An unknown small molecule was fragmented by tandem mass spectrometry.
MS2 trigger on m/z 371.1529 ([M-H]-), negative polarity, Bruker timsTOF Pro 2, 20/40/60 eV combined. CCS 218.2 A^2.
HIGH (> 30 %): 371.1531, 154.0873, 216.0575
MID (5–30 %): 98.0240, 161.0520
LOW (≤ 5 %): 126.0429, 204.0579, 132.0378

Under [M-H]-, neutral M equals 371.1529 + 1.0073 = 372.1602 Da.
formula_candidates=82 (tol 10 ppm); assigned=C19H21FN4O3; error=+1.1 ppm; rdbe=11
Going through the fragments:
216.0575 C11H7FN3O-, loss of C8H13NO2
161.0520 C9H6FN2-, loss of C10H14N2O3
154.0873 C8H12NO2-, loss of C11H8FN3O
126.0429 C5H6N2O2-, loss of C14H14FN2O
98.0240 C4H4NO2-, loss of C15H16FN3O
Parts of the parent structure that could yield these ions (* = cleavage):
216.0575 *CNC(=O)c1c[nH]nc1-c1ccc(F)cc1
161.0520 *c1c[nH]nc1-c1ccc(F)cc1
154.0873 *c1cc(COC(C)(C)C)on1
126.0429 *NCc1cc(CO*)on1
Compound: N-({5-[(tert-butoxy)methyl]-1,2-oxazol-3-yl}methyl)-3-(4-fluorophenyl)-1H-pyrazole-4-carboxamide. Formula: C19H21FN4O3. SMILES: CC(C)(C)OCc1cc(CNC(=O)c2c[nH]nc2-c2ccc(F)cc2)no1.
